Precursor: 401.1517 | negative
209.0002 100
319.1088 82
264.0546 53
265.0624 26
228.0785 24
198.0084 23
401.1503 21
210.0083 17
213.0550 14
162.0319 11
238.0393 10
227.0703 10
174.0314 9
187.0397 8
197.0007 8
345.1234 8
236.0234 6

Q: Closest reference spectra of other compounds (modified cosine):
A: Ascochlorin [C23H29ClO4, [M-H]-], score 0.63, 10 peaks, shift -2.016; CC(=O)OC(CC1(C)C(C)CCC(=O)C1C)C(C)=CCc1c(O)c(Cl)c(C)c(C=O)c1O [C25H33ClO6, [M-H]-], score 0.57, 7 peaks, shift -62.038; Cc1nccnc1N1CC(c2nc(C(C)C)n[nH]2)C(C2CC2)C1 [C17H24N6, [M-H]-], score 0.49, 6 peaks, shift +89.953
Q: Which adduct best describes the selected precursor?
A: [M-H]-
Q: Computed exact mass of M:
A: 402.1598
Q: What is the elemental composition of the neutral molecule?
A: C23H27ClO4
Q: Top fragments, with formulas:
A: 319.1088 C18H20ClO3-, 265.0624 C14H14ClO3-, 264.0546 C14H13ClO3-, 238.0393 C12H11ClO3-, 228.0785 C14H12O3-, 213.0550 C13H9O3-, 198.0084 C9H7ClO3-, 162.0319 C9H6O3-
Q: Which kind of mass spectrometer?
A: Orbitrap ID-X
Q: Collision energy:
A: NCE 45%
